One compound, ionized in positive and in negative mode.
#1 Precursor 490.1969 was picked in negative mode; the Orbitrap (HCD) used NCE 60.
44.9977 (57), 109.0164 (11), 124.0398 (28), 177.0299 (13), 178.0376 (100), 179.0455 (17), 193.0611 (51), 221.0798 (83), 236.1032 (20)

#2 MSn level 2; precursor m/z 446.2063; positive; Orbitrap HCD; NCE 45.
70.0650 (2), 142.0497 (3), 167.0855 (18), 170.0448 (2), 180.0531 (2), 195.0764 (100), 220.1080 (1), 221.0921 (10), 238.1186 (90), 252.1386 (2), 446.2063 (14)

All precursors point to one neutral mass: 445.1987 from 490.1969 as [M+HCOO]-; 445.1990 from 446.2063 as [M+H]+.
- Deduce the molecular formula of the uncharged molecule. C26H27N3O4
- Assign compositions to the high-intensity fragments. from the [M+H]+ precursor, 238.1186 C11H16N3O3+; 221.0921 C11H13N2O3+; 195.0764 C9H11N2O3+; 167.0855 C13H11+
- Canonical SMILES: COc1cn2c(cc1=O)C(=O)N(CCNC(=O)CC(c1ccccc1)c1ccccc1)CC2
